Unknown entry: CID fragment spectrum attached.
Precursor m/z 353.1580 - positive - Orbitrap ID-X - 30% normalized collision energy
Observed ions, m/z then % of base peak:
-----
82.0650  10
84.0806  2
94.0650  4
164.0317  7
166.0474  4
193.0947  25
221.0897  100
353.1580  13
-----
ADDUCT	[M+H]+
FORMULA	C17H19F3N4O
GROUPS	lactam, tertiary amine, benzene ring, imidazole, trifluoromethyl
SMILES	Cc1nc2ccccc2n1C1CN(C2CCN(CC(F)(F)F)C2=O)C1
